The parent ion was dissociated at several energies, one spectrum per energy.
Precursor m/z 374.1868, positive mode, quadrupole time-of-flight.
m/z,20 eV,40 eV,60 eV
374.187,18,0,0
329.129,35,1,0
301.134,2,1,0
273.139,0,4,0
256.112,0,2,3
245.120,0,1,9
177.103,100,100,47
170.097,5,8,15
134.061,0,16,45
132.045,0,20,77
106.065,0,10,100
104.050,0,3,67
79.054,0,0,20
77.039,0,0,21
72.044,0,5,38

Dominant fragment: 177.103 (C10H13N2O+) at low energy, 106.065 (C7H8N+) at high energy.
- which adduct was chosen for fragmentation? [M+H]+
- Identify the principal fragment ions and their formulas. 329.129 C21H17N2O2+; 177.103 C10H13N2O+; 170.097 C12H12N+; 134.061 C8H8NO+; 132.045 C8H6NO+; 106.065 C7H8N+; 104.050 C7H6N+; 79.054 C6H7+
- Which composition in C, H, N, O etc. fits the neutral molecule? C23H23N3O2
- SMILES: CN(C)C(=O)c1cccc(NCC(=O)Nc2ccccc2-c2ccccc2)c1
- What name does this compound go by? 3-{[({[1,1'-biphenyl]-2-yl}carbamoyl)methyl]amino}-N,N-dimethylbenzamide
